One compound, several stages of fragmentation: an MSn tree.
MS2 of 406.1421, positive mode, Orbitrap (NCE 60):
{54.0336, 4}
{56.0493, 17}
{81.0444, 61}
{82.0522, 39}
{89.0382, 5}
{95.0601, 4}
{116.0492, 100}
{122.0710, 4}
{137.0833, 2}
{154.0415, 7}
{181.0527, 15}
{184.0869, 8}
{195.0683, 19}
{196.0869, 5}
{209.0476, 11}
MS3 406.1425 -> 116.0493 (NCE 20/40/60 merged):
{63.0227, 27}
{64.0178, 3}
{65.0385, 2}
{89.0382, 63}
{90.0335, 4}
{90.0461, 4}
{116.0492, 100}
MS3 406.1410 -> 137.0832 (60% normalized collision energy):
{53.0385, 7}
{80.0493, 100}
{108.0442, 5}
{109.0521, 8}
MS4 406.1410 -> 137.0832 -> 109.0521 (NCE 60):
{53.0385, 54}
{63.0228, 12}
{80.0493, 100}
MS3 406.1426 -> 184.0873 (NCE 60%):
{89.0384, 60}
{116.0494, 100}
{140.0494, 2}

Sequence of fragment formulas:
C22H21ClN5O+ -(C14H15ClN4O)-> C8H6N+
C22H21ClN5O+ -(C11H11ClN2O)-> C11H10N3+
In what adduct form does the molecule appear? [M+H]+. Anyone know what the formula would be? C22H20ClN5O. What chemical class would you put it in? Organoheterocyclic compounds > Diazinanes > Piperazines. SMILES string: N#Cc1ccc(Cn2cncc2CN2CCN(c3cccc(Cl)c3)C(=O)C2)cc1.
